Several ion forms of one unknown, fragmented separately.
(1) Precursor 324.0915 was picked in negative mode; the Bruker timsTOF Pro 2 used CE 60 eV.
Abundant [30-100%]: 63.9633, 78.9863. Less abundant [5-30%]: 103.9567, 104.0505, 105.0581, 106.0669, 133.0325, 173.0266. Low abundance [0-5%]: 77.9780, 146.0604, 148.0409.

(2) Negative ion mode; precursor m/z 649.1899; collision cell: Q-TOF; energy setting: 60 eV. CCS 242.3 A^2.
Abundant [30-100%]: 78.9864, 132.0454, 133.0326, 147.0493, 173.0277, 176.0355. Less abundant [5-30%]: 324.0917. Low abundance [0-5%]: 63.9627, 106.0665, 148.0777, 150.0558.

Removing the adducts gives 325.0988 from 324.0915 as [M-H]-, 325.0986 from 649.1899 as [2M-H]-.
Chemical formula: C15H19NO5S
Write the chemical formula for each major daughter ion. from the [M-H]- precursor, 133.0325 C5H9O2S-; 106.0669 C7H8N-; 103.9567 C2O3S-; 78.9863 CH3O2S-; 63.9633 O2S-
SMILES: Cc1ccc(NC(=O)CS(=O)(=O)C2CCCC2)cc1C(=O)O
